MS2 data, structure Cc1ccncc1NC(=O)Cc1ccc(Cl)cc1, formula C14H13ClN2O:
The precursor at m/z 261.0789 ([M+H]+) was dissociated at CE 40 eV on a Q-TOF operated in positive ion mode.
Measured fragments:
80.050 (2), 82.065 (9), 92.050 (8), 107.061 (2), 108.069 (9), 109.076 (100), 110.060 (7), 125.016 (14), 135.056 (10), 261.080 (2)
CCS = 160.7
